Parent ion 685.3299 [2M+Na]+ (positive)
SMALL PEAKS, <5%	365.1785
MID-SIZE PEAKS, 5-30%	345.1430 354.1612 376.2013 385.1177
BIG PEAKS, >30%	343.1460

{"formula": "C18H22FN3O2", "rdbe": "9", "smiles": "O=C(CCCOc1ccccc1F)N1CCCC(n2cccn2)C1", "instrument": "Bruker timsTOF Pro 2", "collision_energy": "stepped 20/40/60 eV", "ccs": "266.2"}
